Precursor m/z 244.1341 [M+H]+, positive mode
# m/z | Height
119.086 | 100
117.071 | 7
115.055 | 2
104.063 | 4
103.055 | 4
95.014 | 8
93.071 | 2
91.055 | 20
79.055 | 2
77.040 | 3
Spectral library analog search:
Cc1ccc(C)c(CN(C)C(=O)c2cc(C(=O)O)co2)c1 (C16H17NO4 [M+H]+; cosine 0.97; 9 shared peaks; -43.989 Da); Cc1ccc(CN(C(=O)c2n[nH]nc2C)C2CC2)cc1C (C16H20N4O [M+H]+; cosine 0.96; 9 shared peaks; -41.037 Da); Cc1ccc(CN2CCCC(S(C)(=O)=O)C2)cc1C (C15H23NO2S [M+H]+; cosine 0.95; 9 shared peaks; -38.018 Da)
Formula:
C15H17NO2
State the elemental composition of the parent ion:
C15H18NO2+
MS2 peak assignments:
119.086 C9H11+; 117.071 C9H9+; 104.063 C8H8+; 95.014 C5H3O2+; 91.055 C7H7+
Which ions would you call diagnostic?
91.055 = benzyl/tropylium; 77.040 = phenyl
What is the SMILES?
Cc1ccc(CN(C)C(=O)c2ccco2)c(C)c1
Any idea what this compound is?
N-[(2,4-dimethylphenyl)methyl]-N-methylfuran-2-carboxamide
Instrument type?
Bruker timsTOF Pro 2
Energy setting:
40 eV
